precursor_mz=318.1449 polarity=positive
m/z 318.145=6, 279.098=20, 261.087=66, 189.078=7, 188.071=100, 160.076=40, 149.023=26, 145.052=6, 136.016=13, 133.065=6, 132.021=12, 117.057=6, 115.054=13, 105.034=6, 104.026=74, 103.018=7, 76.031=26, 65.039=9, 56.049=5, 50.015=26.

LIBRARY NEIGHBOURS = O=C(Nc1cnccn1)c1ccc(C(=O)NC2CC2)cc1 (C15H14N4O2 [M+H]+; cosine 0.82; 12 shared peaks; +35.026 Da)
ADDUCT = [M+H]+
CANDIDATE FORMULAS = C16H19N3O4 (+0.2 ppm), C14H21F2N3OS (+0.9 ppm), C10H25Cl2N5O2 (-2.9 ppm), C11H19F4N3O3 (+4.3 ppm), C19H18F3N (-4.8 ppm); 20 CHNOPSFCl formulas within 5 ppm
FORMULA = C16H19N3O4
FRAGMENTS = 261.087 C13H13N2O4+; 188.071 C11H10NO2+; 160.076 C10H10NO+; 104.026 C7H4O+; 50.015 C4H2+
SMILES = NC(=O)C1CN(C(=O)c2ccc(C(=O)NC3CC3)cc2)CCO1
NAME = 4-[4-(cyclopropylcarbamoyl)benzoyl]morpholine-2-carboxamide
INSTRUMENT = Orbitrap ID-X, MSn scans merged into one pseudo-MS2
COLLISION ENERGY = stepped or merged NCE 20/30/40/60
